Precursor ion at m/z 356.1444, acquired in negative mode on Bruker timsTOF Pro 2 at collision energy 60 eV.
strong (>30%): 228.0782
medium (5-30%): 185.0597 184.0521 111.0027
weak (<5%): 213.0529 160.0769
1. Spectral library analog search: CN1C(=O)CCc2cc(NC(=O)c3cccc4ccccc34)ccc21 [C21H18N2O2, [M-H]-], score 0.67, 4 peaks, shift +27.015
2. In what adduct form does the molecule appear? [M-H]-
3. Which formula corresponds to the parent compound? C19H23N3O2S
4. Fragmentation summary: 111.0027 C4H3N2S-
5. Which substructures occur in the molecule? amide, lactam, benzene ring, thiazole
6. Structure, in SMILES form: CN1C(=O)CCc2cc(C(=O)Nc3nc(CC(C)(C)C)cs3)ccc21
